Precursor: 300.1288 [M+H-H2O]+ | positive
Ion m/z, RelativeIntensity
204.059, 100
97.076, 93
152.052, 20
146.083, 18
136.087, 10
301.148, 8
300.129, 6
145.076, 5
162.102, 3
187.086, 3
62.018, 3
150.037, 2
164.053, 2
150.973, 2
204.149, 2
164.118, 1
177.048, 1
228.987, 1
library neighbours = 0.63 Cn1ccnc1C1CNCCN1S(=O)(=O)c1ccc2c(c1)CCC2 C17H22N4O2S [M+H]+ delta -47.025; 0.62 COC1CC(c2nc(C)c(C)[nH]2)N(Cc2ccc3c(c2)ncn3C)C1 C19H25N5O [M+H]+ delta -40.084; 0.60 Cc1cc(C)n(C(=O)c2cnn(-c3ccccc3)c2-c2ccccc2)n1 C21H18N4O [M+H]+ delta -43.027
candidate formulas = C11H22ClF2N3O3 (+1.0 ppm), C10H14F3N9 (-1.1 ppm), C9H18F3N5O4 (+3.2 ppm), C15H19N5OS (+3.3 ppm), C11H24FNO6S (+3.9 ppm); 21 CHNOPSFCl formulas within 5 ppm
formula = C15H19N5OS
precursor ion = C15H18N5S+
fragments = 204.059 C10H10N3S+, 152.052 C8H10NS+, 136.087 C7H10N3+, 97.076 C5H9N2+
smiles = Cc1cccc(NC(=S)NNC(=O)Cn2nc(C)cc2C)c1
name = 2-[(3,5-dimethyl-1H-pyrazol-1-yl)acetyl]-N-(3-methylphenyl)hydrazinecarbothioamide
instrument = Orbitrap ID-X
collision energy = 30% (normalized)
